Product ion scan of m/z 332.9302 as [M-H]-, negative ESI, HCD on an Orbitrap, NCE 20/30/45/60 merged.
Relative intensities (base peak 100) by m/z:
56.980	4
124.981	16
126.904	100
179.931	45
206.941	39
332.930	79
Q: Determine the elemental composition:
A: C8H7IN4OS
Q: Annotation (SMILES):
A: Cn1ncc(I)c1C(=O)Nc1nccs1
